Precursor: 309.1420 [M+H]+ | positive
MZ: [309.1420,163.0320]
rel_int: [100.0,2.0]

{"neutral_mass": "308.1347", "formula": "C19H20N2S", "precursor_ion": "C19H21N2S+", "rdbe": "11", "smiles": "c1ccccc1C1N=C2Sc3ccccc3N2CC1C(C)C", "instrument": "Orbitrap ID-X", "collision_energy": "20% (normalized)"}
